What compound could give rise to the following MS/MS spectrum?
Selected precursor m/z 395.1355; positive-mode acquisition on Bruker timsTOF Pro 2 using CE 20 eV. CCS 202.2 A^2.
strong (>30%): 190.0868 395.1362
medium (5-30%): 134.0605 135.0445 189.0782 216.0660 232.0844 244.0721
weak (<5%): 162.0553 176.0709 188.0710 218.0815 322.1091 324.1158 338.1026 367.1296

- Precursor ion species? [M+H]+
- Provide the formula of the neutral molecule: C20H18N4O5
- Translate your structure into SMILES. Cc1c(C(=O)NCc2ccc(C(=O)O)cc2)nnn1-c1ccc2c(c1)OCCO2
